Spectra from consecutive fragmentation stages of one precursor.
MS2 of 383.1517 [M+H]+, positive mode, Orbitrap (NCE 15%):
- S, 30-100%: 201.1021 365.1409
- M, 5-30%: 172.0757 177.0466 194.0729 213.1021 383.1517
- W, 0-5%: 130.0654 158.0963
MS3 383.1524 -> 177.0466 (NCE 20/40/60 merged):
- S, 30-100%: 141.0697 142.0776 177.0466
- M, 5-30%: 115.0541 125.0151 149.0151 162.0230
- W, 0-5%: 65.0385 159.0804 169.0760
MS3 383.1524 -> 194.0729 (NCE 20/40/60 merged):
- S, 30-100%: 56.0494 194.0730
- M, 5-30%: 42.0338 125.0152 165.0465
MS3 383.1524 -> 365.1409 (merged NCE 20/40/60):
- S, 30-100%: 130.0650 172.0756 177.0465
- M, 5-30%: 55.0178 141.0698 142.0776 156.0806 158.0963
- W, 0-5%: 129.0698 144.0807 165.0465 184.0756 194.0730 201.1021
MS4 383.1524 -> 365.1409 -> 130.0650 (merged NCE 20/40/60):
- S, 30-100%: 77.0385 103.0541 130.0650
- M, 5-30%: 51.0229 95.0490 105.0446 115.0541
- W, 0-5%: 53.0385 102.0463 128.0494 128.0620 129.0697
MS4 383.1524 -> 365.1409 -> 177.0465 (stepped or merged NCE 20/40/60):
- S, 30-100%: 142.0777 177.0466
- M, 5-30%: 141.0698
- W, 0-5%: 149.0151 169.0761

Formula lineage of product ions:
C22H24ClN2O2+ -(C11H14N2O2)-> C11H10Cl+
C22H24ClN2O2+ -(C11H11NO2)-> C11H13ClN+
C22H24ClN2O2+ -(H2O)-> C22H22ClN2O+ -(C13H14ClNO)-> C9H8N+
C22H24ClN2O2+ -(H2O)-> C22H22ClN2O+ -(C11H12N2O)-> C11H10Cl+
- Molecular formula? C22H23ClN2O2
- Canonical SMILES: O=C(CCc1c[nH]c2ccccc12)N1CCC(O)(c2ccc(Cl)cc2)CC1
